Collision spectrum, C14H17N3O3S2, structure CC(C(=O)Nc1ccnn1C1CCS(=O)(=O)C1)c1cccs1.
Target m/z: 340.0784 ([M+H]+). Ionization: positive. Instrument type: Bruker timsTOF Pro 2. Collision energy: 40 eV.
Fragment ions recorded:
| mz | Abund |
| --- | --- |
| 77.039 | 3 |
| 82.028 | 2 |
| 84.056 | 11 |
| 109.040 | 2 |
| 110.035 | 13 |
| 111.027 | 100 |
| 113.022 | 4 |
| 119.016 | 26 |
| 139.022 | 2 |
| 202.065 | 4 |
| 221.105 | 3 |
| 228.044 | 7 |
| 232.120 | 4 |
| 244.083 | 3 |
Collision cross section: 174.6
